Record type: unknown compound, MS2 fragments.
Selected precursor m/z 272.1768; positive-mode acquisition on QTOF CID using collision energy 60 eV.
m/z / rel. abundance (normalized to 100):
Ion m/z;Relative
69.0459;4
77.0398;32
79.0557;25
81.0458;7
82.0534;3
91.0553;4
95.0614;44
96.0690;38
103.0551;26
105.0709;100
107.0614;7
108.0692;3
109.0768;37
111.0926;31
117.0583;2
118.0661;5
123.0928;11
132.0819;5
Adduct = [M+H]+
Formula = C16H21N3O
Smiles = Cc1cccc(CNC(=O)Cn2ccnc2C(C)C)c1
Name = N-[(3-methylphenyl)methyl]-2-[2-(propan-2-yl)-1H-imidazol-1-yl]acetamide
